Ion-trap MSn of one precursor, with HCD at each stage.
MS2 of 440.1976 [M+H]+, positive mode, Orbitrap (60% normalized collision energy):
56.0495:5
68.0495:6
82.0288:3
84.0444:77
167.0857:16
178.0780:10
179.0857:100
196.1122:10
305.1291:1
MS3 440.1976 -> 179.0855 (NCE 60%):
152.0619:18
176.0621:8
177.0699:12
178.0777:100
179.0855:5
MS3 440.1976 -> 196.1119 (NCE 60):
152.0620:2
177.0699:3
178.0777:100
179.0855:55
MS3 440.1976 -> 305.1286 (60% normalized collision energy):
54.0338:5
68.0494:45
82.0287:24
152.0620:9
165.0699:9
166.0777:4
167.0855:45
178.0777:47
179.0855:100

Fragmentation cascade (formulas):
C27H26N3O3+ -(C13H15N3O3)-> C14H11+
C27H26N3O3+ -(C13H12N2O3)-> C14H14N+
C27H26N3O3+ -(C8H9NO)-> C19H17N2O2+
formula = C27H25N3O3
smiles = Cc1cccc(N2C(=O)NC(CCC(=O)N3Cc4ccccc4-c4ccccc4C3)C2=O)c1
